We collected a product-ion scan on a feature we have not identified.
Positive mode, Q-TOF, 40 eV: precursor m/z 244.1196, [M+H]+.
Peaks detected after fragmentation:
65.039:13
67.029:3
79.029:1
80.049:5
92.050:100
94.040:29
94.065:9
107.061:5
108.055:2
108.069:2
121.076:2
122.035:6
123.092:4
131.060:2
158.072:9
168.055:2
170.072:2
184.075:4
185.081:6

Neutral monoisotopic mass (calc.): 243.1120. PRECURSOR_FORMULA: C12H14N5O+. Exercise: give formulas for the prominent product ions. 122.035 C5H4N3O+, 94.065 C6H8N+, 94.040 C4H4N3+, 92.050 C6H6N+, 80.049 C5H6N+. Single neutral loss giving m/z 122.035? C7H10N2. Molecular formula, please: C12H13N5O. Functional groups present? amide, aniline nitrogen, pyridine. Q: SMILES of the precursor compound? n1cccc(CN(C)C(=O)c2nccnc2N)c1.
